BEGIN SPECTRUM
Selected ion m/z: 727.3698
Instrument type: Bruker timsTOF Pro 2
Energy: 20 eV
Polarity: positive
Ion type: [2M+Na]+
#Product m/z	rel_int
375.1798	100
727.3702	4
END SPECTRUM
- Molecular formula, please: C20H24N4O2
- Which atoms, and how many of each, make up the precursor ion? C40H48N8NaO4+
